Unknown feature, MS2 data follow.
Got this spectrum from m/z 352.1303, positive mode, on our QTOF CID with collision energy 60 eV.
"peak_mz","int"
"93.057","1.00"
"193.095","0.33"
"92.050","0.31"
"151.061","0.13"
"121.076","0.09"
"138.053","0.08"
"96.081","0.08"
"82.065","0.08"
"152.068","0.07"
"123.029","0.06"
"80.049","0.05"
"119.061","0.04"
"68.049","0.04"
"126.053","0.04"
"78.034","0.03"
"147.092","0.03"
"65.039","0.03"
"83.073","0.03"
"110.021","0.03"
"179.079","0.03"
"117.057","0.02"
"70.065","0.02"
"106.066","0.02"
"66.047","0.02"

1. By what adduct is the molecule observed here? [M+H]+
2. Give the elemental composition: C14H20F3N3O2S
3. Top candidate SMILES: CS(=O)(=O)N(CC(F)(F)F)C1CCN(Cc2ccccn2)CC1
